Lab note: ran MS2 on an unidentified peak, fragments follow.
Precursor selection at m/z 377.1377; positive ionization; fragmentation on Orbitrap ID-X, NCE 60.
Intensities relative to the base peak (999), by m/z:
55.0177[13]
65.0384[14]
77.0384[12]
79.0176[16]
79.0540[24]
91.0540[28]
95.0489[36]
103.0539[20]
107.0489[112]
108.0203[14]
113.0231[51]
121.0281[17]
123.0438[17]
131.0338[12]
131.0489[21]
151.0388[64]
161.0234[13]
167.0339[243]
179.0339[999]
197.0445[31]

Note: [M+H]+ assumed; M = 377.1377 - 1.0073 = 376.1304 Da.
Even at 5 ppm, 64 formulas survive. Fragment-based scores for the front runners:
C13H18F2N6O5 -0.7 ppm, 100%
C21H22F2O2S -1.2 ppm, 100%
C23H20O5 -1.7 ppm, 100%
Tie-break: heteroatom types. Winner C23H20O5 (-1.7 ppm, RDBE 14); runner-up C13H18F2N6O5 needs more element kinds.
MS2 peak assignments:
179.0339 C9H7O4+, loss of C14H14O
167.0339 C8H7O4+, loss of C15H14O
151.0388 C8H7O3+, loss of C15H14O2
107.0489 C7H7O+, loss of C16H14O4; hydroxybenzyl
95.0489 C6H7O+, loss of C17H14O4
Chemotaxonomic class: Phenylpropanoids and polyketides > Diarylheptanoids > Linear diarylheptanoids
What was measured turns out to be COc1cc(O)c(Cc2ccccc2O)c(O)c1C(=O)C=Cc1ccccc1, i.e. C23H20O5.
